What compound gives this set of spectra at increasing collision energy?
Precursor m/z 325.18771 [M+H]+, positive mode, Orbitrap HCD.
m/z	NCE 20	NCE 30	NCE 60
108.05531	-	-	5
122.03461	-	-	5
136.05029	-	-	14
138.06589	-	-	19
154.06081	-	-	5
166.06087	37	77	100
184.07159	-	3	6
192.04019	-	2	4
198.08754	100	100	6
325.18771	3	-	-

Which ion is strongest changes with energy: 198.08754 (C8H12N3O3+) at the low end, 166.06087 (C7H8N3O2+) at the high end.
Major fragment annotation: 198.08754 C8H12N3O3+, 166.06087 C7H8N3O2+, 138.06589 C6H8N3O+, 136.05029 C6H6N3O+
Which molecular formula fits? C15H24N4O4
Assigned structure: c1(C(=O)OC)c(NC(=O)NCCCC(C)C)nc2n1CCOC2
